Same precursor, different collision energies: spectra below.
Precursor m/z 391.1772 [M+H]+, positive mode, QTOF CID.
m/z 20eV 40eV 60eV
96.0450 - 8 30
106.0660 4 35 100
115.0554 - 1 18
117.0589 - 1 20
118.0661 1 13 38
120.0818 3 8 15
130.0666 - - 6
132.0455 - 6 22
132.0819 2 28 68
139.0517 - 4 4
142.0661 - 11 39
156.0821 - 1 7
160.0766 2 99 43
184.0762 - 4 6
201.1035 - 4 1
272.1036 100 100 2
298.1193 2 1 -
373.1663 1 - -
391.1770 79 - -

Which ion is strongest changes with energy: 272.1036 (C14H14N3O3+) at the low end, 106.0660 (C7H8N+) at the high end.
fragments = 272.1036 C14H14N3O3+; 160.0766 C10H10NO+; 142.0661 C10H8N+; 132.0819 C9H10N+; 132.0455 C8H6NO+; 120.0818 C8H10N+; 118.0661 C8H8N+; 117.0589 C8H7N+
formula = C22H22N4O3
smiles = O=C1NC(=O)C2(CC(C(=O)Nc3ccccc3CN3CCc4ccccc43)C2)N1
